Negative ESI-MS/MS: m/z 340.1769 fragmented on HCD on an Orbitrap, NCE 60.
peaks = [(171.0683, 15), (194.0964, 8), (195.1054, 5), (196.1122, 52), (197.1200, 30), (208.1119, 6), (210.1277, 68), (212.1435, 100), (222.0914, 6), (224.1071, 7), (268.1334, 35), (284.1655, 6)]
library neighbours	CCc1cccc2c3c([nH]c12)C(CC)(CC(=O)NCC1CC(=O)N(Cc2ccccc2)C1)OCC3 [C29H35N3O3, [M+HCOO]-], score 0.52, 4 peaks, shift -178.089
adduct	[M-H]-
formula	C18H23N5O2
fragments	212.1435 C15H18N-, 210.1277 C15H16N-, 196.1122 C14H14N-
smiles	CCOC(=O)C1=C(C)Nc2nnnn2C1c1ccc(C(C)(C)C)cc1
